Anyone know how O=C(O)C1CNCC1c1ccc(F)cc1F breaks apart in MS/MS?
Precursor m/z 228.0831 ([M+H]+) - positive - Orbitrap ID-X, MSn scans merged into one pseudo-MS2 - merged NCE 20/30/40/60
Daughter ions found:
{"mass": [127.035,153.051,164.043,165.051,181.046,182.078,210.073,228.083], "rel": [27,17,20,45,27,100,95,54]}
